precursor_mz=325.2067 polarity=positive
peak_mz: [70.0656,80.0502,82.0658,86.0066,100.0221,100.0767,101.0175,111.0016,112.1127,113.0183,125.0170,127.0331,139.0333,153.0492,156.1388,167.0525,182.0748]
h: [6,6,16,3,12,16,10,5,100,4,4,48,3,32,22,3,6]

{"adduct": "[M+H]+", "formula": "C16H28N4OS", "smiles": "CC1CCN(CC(O)CN2CCN(c3nccs3)CC2)CC1", "instrument": "Bruker timsTOF Pro 2", "collision_energy": "60 eV"}
